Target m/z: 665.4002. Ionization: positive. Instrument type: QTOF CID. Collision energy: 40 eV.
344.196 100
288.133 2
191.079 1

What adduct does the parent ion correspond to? [2M+Na]+. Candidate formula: C17H27N3O3. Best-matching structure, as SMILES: CCC(C)c1cc(C(=O)NCCC(=O)N2CCCCCC2)on1.
